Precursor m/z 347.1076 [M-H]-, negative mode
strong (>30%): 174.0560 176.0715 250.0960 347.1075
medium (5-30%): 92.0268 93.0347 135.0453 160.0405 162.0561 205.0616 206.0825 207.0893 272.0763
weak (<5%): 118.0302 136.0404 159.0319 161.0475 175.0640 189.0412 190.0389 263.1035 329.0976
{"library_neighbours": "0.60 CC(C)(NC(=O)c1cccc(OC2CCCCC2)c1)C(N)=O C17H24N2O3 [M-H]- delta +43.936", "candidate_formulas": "C10H26ClN4O3PS (-0.9 ppm), C17H20N2O4S (+1.4 ppm), C14H19ClF2N4O2 (-4.5 ppm), C11H22F2N2O6S (-5.1 ppm), C14H24N2O4S2 (-8.3 ppm); 92 CHNOPSFCl formulas within 10 ppm", "formula": "C17H20N2O4S", "fragments": "250.0960 C12H14N2O4-, 176.0715 C10H10NO2-, 174.0560 C10H8NO2-", "groups": "amide, methoxy, benzene ring, thiophene", "name": "3-methoxy-2-methyl-2-({3-[(thiophen-2-yl)methoxy]phenyl}formamido)propanamide", "smiles": "COCC(C)(NC(=O)c1cccc(OCc2cccs2)c1)C(N)=O", "instrument": "Bruker timsTOF Pro 2", "collision_energy": "20/40/60 eV combined", "ccs": "187.6"}
